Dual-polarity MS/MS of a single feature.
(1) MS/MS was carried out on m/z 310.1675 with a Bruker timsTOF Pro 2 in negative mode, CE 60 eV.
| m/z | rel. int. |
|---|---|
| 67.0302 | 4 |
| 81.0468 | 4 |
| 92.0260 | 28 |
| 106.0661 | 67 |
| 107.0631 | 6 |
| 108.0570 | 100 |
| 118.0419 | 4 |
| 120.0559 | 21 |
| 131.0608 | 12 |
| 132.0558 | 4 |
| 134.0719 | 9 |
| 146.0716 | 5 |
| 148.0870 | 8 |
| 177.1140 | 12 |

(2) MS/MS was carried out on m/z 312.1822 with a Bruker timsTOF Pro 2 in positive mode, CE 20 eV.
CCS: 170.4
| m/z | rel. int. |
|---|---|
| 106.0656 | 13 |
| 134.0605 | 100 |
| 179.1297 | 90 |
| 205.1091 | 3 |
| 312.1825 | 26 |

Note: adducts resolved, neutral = 311.1748 from 310.1675 as [M-H]-, 311.1749 from 312.1822 as [M+H]+.
Which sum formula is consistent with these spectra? C17H21N5O. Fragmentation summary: from the [M-H]- precursor, 131.0608 C8H7N2-, 120.0559 C6H6N3-, 108.0570 C5H6N3-, 106.0661 C7H8N-, 92.0260 C4H2N3-. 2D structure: Nc1nccc(C2CCCN(C(=O)c3cc[nH]c3C3CC3)C2)n1.
